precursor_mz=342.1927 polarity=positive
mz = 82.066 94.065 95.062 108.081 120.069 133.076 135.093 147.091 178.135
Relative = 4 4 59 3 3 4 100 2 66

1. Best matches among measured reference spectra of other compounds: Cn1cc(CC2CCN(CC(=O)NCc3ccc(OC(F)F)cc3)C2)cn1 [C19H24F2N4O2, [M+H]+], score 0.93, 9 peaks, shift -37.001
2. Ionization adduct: [M+H]+
3. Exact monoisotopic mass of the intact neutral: 341.1852
4. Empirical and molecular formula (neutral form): C18H23N5O2
5. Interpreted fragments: 178.135 C10H16N3+; 135.093 C8H11N2+; 133.076 C8H9N2+; 108.081 C7H10N+; 95.062 C5H7N2+; 94.065 C6H8N+; 82.066 C5H8N+
6. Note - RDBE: 10
7. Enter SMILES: Cn1cc(CC2CCN(CC(=O)Nc3ccccc3C(N)=O)C2)cn1
8. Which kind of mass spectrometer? Bruker timsTOF Pro 2
9. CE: 40 eV
10. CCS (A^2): 185.6
